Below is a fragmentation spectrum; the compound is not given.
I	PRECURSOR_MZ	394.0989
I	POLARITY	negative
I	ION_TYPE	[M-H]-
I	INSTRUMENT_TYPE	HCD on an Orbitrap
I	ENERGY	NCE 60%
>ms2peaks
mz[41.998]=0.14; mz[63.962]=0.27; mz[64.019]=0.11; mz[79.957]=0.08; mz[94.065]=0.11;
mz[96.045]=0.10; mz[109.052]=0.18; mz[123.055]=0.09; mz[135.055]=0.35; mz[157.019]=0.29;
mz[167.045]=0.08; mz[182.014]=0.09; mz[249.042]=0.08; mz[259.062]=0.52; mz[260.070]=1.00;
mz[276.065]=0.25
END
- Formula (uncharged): C18H22ClN3O3S
- Which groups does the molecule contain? amide; sulfonamide; benzene ring; pyrrolidine; aryl chloride
- Predicted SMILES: Cc1[nH]c(C(=O)NCc2ccccc2Cl)c(C)c1S(=O)(=O)N1CCCC1
- Give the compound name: N-[(2-CHLOROPHENYL)METHYL]-3,5-DIMETHYL-4-(PYRROLIDINE-1-SULFONYL)-1H-PYRROLE-2-CARBOXAMIDE
